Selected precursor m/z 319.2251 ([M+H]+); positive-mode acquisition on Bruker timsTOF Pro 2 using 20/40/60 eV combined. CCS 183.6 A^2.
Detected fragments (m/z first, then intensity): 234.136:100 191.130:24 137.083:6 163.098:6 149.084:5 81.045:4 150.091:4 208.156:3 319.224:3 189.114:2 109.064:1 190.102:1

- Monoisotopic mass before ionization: 318.2168
- Which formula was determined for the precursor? C16H27N6O+
- Assign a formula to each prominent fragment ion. 234.136 C11H16N5O+; 191.130 C10H15N4+; 163.098 C8H11N4+; 149.084 C7H9N4+; 137.083 C6H9N4+
- Identify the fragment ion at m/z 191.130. C10H15N4+
- Assign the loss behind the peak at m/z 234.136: C5H11N
- Composition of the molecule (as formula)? C16H26N6O
- Anyone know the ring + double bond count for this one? 7
- Predicted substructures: urea; pyrrolidine; pyrimidine; prenyl
- Inferred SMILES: O=C(NCC=C(C)C)NCC1CCCN1c1cc(NC)ncn1
- Name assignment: 1-({1-[6-(methylamino)pyrimidin-4-yl]pyrrolidin-2-yl}methyl)-3-(3-methylbut-2-en-1-yl)urea
